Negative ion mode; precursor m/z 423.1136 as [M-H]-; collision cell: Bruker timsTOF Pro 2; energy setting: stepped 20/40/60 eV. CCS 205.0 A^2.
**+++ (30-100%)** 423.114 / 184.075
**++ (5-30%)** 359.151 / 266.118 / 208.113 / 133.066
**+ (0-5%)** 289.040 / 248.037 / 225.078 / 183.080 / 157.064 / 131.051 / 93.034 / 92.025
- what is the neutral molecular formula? C21H20N4O4S
- Structure, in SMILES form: O=C(COc1ccc2c(c1)CCC2)Nc1ccc(S(=O)(=O)Nc2ncccn2)cc1
